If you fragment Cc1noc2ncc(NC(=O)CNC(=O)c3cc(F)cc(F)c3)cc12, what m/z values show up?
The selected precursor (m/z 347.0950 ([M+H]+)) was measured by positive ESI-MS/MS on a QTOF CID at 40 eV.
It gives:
# Product m/z	relative abundance (%)
81.0450	3
109.0399	4
113.0202	17
122.0710	3
141.0151	100
150.0668	17
162.0665	6
